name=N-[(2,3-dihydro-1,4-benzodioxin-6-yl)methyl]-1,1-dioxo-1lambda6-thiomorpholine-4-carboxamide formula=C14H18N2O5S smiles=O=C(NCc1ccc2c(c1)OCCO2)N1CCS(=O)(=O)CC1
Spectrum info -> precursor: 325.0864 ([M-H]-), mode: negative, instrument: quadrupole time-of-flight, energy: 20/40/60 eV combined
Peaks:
# major
134.0283
# moderate
233.0929, 190.0500, 162.0553, 63.9627
# minor
325.0874
CCS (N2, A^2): 178.5
